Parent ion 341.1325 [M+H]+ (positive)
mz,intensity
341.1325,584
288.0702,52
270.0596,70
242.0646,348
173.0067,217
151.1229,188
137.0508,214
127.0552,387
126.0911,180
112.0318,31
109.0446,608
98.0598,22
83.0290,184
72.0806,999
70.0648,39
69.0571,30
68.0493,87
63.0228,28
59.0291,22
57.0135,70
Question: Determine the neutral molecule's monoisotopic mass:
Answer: 340.1257
Question: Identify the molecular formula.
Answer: C16H21FN2O3S
Question: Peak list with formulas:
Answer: 242.0646 C11H13FNO2S+; 173.0067 C7H6FO2S+; 151.1229 C9H15N2+; 109.0446 C7H6F+; 72.0806 C4H10N+
Question: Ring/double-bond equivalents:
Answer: 7
Question: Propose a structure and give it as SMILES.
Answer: Cc1cc(F)cc(S(=O)(=O)N2CCC(C(=O)N3CCCC3)C2)c1
Question: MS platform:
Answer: Orbitrap ID-X, MSn scans merged into one pseudo-MS2
Question: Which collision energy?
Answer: merged NCE 20/30/40/60
